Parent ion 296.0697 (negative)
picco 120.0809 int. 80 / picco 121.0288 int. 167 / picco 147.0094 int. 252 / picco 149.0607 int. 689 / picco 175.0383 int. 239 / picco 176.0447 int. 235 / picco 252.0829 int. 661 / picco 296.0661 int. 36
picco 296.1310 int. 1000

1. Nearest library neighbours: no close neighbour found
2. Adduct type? [M-H]-
3. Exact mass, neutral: 297.0768
4. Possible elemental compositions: C14H16ClNO4 (+0.6 ppm), C10H17FNO6P (-2.6 ppm), C12H13ClFN5O (-7.7 ppm); 43 CHNOPSFCl formulas within 10 ppm
5. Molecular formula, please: C14H16ClNO4
6. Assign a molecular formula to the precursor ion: C14H15ClNO4-
7. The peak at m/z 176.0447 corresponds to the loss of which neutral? C4H7ClNO
8. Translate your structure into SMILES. CC(OCC1CC1)C(=O)Nc1ccc(Cl)c(C(=O)O)c1
9. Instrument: Bruker timsTOF Pro 2
10. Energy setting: 20 eV
11. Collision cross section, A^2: 179.3
